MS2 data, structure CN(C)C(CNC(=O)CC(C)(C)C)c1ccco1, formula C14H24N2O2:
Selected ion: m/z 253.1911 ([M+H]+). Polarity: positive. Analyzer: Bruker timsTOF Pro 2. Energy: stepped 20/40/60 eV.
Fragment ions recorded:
253.191:34[C14H25N2O2+] 208.134:999[C12H18NO2+] 110.060:942[C6H8NO+] 99.081:68[C6H11O+] 82.066:123[C5H8N+] 80.050:29[C5H6N+]
Collision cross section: 160.0
